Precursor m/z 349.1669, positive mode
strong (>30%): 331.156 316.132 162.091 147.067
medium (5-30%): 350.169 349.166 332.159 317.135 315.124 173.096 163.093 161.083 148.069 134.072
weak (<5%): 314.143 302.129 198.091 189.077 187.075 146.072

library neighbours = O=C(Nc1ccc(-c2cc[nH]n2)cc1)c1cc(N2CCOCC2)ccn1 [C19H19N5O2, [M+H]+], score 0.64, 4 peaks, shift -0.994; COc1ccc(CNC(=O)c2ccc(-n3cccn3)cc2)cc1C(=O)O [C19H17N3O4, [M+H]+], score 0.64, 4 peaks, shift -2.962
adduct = [M+H]+
neutral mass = 348.1586
formula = C20H20N4O2
fragments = 331.156 C20H19N4O+, 316.132 C19H16N4O+, 162.091 C10H12NO+, 161.083 C8H9N4+, 147.067 C7H7N4+
neutral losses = H2O (water) to 331.156
smiles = c1(C(=O)NCc2nc3ccncc3n2C)oc2c(C)ccc(C)c2c1C
name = 3,4,7-trimethyl-N-({3-methyl-3H-imidazo[4,5-c]pyridin-2-yl}methyl)-1-benzofuran-2-carboxamide
instrument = Bruker timsTOF Pro 2
collision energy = 40 eV
ccs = 194.6
